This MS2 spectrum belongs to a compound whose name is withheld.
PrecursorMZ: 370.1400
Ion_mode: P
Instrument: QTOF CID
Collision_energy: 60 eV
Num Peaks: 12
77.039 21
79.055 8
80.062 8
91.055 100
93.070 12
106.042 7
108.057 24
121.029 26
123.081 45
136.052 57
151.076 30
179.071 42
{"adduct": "[M+H]+", "neutral_mass": "369.1325", "precursor_ion": "C19H20N3O5+", "formula": "C19H19N3O5", "rdbe": "12", "groups": "ester, amide, methoxy, benzene ring, pyrazole", "smiles": "COC(=O)c1n[nH]c2ccc(NC(=O)c3cc(OC)c(C)c(OC)c3)cc12"}
